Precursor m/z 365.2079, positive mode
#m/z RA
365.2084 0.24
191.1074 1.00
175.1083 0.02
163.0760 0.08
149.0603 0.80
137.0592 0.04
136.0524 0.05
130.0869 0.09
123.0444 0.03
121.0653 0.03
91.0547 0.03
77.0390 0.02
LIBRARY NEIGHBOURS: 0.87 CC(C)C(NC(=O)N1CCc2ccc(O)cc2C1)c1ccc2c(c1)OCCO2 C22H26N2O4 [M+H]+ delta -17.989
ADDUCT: [M+H]+
FORMULA: C19H28N2O5
SMILES: CC(C)C(NC(=O)CN1CC(O)CC1CO)c1ccc2c(c1)OCCO2
INSTRUMENT: Bruker timsTOF Pro 2
COLLISION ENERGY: stepped 20/40/60 eV
CCS: 191.9
